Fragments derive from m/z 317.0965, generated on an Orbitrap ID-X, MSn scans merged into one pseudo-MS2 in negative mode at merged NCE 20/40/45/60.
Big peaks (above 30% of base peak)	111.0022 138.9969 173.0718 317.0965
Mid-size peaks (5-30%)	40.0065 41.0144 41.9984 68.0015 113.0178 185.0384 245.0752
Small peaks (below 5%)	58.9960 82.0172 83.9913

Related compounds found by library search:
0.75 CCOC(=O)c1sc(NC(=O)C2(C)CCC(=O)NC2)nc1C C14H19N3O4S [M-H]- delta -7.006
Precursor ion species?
[M-H]-
Molecular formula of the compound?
C16H18N2O3S
Suggested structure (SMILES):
CCOC(=O)c1sc(NC(=O)CCc2ccccc2)nc1C
Name:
ethyl 4-methyl-2-[(3-phenylpropanoyl)amino]-1,3-thiazole-5-carboxylate
